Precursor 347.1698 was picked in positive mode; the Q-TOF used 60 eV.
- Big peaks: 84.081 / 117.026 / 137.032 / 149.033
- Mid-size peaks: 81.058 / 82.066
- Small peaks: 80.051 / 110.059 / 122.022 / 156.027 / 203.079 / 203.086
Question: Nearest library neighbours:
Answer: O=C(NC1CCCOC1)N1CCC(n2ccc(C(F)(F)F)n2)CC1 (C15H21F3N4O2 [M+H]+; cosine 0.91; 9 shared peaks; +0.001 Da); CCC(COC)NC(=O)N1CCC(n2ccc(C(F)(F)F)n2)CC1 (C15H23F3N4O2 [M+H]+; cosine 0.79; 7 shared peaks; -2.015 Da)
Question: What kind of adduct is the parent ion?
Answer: [M+H]+
Question: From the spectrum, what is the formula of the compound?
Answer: C15H21F3N4O2
Question: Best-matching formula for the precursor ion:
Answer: C15H22F3N4O2+
Question: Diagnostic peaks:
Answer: 84.081 = tetrahydropyridinium (piperidine type)
Question: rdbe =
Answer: 6
Question: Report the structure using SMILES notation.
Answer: O=C(NC1CCOCC1)N1CCC(n2ccc(C(F)(F)F)n2)CC1
